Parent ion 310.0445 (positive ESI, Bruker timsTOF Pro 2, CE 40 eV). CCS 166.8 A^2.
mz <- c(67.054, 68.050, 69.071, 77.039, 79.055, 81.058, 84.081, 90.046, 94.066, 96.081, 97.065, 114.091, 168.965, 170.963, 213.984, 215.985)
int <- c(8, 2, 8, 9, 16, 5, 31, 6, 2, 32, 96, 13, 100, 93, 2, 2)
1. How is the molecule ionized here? [M+H-H2O]+
2. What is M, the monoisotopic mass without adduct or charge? 327.0470
3. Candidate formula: C14H18BrNO3
4. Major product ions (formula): 168.965 C7H6Br+; 97.065 C6H9O+; 96.081 C6H10N+
5. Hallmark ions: 77.039 = phenyl
6. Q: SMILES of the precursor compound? C(=O)(Cc1ccc(Br)cc1)NCC1(O)CCOCC1
